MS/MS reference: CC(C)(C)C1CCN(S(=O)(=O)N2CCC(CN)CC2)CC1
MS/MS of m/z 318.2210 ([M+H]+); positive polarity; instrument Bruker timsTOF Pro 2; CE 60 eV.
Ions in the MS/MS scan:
68.0498 = 0.10
79.0546 = 0.13
80.0498 = 0.16
81.0576 = 0.17
84.0808 = 0.13
94.0651 = 0.11
96.0811 = 1.00
142.1592 = 0.29
CCS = 183.8
